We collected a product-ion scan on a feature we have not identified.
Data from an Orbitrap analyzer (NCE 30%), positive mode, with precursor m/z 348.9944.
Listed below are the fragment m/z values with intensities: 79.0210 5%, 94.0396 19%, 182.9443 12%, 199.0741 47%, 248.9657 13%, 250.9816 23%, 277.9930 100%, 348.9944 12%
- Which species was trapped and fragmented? [M+H]+
- Mass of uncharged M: 347.9858
- Which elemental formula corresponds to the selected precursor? C13H10BrN4O3+
- Formula: C13H9BrN4O3
- Which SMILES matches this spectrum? C1(=O)NC(=O)CN1N=Cc1ncc(-c2ccc(Br)cc2)o1
- Record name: Azumolene
